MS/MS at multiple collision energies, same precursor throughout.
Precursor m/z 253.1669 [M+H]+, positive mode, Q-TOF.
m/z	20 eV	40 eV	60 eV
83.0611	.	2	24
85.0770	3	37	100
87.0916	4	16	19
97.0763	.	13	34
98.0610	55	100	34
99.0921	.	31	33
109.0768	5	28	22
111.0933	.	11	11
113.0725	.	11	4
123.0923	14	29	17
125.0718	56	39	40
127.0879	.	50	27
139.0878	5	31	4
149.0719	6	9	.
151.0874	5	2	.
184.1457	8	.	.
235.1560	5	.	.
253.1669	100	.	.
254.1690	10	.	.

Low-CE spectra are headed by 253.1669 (C12H21N4O2+); high-CE spectra are headed by 85.0770 (C4H9N2+).
1. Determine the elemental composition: C12H20N4O2
2. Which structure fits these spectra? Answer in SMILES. Cc1nn(C)c(C)c1OCC(=O)N1CCNCC1
